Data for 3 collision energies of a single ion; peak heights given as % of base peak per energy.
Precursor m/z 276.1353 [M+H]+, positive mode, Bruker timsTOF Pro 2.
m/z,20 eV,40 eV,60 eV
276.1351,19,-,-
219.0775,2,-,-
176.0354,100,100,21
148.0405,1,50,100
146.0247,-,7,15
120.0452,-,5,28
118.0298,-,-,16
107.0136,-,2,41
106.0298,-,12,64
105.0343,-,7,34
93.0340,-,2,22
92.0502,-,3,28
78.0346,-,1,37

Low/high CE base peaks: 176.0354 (C9H6NO3+) / 148.0405 (C8H6NO2+).
formula	C14H17N3O3
smiles	CC1CNCCN1C(=O)c1cccc2c1OCC(=O)N2
